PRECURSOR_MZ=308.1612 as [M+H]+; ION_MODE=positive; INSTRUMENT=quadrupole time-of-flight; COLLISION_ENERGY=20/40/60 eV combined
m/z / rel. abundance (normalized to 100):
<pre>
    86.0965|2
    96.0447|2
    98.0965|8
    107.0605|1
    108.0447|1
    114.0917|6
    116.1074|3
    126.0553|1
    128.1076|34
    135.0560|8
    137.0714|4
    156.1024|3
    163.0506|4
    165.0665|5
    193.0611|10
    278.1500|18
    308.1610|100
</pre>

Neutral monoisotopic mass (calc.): 307.1532. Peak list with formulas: 278.1500 C14H20N3O3+; 193.0611 C9H9N2O3+; 165.0665 C8H9N2O2+; 137.0714 C7H9N2O+; 135.0560 C7H7N2O+; 128.1076 C7H14NO+; 114.0917 C6H12NO+; 98.0965 C6H12N+. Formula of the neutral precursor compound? C15H21N3O4. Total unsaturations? 7. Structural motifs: amide; morpholine; pyrimidine. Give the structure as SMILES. CC1(C)CN(C(=O)Cn2cnc3c(c2=O)COCC3)CCO1.
